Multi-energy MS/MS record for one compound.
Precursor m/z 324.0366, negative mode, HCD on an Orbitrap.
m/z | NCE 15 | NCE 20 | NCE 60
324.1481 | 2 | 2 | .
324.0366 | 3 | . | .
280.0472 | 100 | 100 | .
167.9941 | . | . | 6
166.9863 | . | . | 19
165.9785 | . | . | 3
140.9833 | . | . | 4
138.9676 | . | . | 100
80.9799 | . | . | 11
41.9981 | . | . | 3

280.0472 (C13H14NO2S2-) is most intense at low collision energy but is overtaken by 138.9676 (C6H3S2-) at high collision energy.
ADDUCT	[M-H]-
FRAGMENTS	280.0472 C13H14NO2S2-; 166.9863 C7H5NS2-; 138.9676 C6H3S2-
FORMULA	C14H15NO4S2
SMILES	O=C(O)c1sc2ccsc2c1CNC(=O)C1CCCCO1
